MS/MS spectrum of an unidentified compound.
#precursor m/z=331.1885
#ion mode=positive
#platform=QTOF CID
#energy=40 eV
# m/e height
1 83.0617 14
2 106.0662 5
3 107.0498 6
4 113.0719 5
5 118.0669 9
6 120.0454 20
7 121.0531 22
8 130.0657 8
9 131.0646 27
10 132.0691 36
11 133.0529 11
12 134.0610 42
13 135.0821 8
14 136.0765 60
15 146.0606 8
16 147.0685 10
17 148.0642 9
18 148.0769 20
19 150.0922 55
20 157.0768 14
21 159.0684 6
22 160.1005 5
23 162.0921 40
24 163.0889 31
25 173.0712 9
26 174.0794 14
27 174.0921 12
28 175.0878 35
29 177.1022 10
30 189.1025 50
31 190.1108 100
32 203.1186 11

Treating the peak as [M+H]+ leaves a neutral of 331.1885 - 1.0073 = 330.1812 Da.
Candidate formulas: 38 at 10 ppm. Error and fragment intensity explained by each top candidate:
C16H22N6O2 +2.4 ppm, 96%
C11H20F2N10 -8.6 ppm, 84%
C14H21F3N6 +9.8 ppm, 81%
Evidence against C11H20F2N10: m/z 163.0889 is matched only by C9H11N2O+ from C16H22N6O2.
Result: C16H22N6O2 explains the most MS/MS signal at +2.4 ppm, RDBE 9.
Breaking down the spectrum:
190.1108 C9H12N5+, loss of C7H11NO2
189.1025 C11H13N2O+, loss of C5H10N4O
175.0878 C10H11N2O+, loss of C6H12N4O
163.0889 C9H11N2O+, loss of C7H12N4O
162.0921 C10H12NO+, loss of C6H11N5O
150.0922 C9H12NO+, loss of C7H11N5O
136.0765 C8H10NO+, loss of C8H13N5O
134.0610 C8H8NO+, loss of C8H15N5O
132.0691 C8H8N2+, loss of C8H15N4O2
Everything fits CCc1nnnn1CC(=O)N1CCN(c2ccccc2OC)CC1, a C16H22N6O2 molecule.
